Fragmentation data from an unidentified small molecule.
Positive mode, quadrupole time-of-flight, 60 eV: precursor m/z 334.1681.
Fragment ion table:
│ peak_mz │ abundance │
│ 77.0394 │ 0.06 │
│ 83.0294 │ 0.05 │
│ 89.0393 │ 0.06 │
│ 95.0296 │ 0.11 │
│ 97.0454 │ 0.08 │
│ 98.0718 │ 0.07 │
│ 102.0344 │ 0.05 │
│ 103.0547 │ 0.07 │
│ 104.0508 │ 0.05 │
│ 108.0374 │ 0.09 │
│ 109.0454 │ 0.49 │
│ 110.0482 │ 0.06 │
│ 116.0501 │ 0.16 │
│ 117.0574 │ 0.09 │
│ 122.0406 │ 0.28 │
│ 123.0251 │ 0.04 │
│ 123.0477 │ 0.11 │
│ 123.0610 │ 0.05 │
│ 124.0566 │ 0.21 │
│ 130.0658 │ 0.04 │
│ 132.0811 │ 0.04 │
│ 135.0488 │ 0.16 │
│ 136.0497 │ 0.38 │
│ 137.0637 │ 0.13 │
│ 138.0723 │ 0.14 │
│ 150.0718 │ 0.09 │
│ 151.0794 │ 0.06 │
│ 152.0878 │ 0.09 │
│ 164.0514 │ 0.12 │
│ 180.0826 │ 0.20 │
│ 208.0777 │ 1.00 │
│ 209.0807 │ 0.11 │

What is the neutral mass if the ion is [M+H]+? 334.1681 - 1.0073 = 333.1608 Da.
Candidates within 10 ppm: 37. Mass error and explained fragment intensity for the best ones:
C16H20FN5O2 +2.2 ppm, 88%
C11H21ClFN9 +4.7 ppm, 89%
C11H18F3N9 -8.7 ppm, 64%
Spectrum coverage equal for C16H20FN5O2 and C11H21ClFN9. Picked C16H20FN5O2, +2.2 ppm, RDBE 9.
Observed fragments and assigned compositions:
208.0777 C11H11FNO2+, loss of C5H10N4
180.0826 C10H11FNO+, loss of C6H10N4O
138.0723 C8H9FN+, loss of C8H12N4O2
137.0637 C8H8FN+, loss of C8H13N4O2
136.0497 C6H6N3O+, loss of C10H15FN2O
135.0488 C8H6FN+, loss of C8H15N4O2
124.0566 C7H7FN+, loss of C9H14N4O2
122.0406 C7H5FN+, loss of C9H16N4O2
109.0454 C7H6F+, loss of C9H15N5O2; fluorobenzyl
Matched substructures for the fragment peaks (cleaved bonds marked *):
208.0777 *C(=O)c1ccc(N2CCOCC2)c(F)c1
180.0826 *c1ccc(N2CCOCC2)c(F)c1
Compound: Cc1nnc(CNC(=O)c2ccc(N3CCOCC3)c(F)c2)n1C; Formula: C16H20FN5O2
